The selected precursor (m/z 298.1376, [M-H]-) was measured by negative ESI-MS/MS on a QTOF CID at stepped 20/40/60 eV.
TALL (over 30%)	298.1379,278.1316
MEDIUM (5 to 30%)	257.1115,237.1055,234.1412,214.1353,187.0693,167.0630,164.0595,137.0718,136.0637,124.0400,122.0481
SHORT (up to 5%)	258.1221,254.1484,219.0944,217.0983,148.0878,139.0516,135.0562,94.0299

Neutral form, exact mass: 299.1445
What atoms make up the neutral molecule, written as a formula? C14H19F2N3O2
Detected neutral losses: FH (hydrogen fluoride) to 278.1316
Structural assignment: Cc1noc(C2CC2)c1NC(=O)N1CCCC(F)(F)CC1
